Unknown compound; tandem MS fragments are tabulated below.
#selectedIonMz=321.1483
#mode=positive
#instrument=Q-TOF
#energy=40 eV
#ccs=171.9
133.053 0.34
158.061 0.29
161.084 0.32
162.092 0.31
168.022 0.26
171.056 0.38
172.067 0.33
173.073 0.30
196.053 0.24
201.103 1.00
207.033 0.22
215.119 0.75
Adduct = [M+H]+
Formula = C16H21ClN4O
Groups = amide, benzene ring, aryl chloride
Smiles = c1(N(CC)C(=O)c2cn(CCC(C)C)nn2)ccccc1Cl
